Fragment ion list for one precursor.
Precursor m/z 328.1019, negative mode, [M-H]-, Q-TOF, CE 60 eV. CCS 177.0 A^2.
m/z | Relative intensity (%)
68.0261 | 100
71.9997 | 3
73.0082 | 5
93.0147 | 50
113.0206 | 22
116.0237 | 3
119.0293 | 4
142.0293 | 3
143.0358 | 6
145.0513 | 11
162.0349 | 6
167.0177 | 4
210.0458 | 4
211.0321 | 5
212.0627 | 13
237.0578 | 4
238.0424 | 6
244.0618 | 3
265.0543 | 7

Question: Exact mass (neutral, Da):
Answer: 329.1088
Question: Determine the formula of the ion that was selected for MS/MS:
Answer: C16H12F2N5O-
Question: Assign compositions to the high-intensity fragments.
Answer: 113.0206 C6H3F2-; 93.0147 C6H2F-; 68.0261 C2H2N3-
Question: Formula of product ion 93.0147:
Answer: C6H2F-
Question: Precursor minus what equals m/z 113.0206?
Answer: C10H9N5O
Question: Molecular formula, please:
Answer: C16H13F2N5O
Question: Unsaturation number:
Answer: 12
Question: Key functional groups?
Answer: amide, benzene ring, pyridine, aryl fluoride
Question: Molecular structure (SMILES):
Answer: CC(NC(=O)c1ccnc(-n2cncn2)c1)c1cc(F)ccc1F
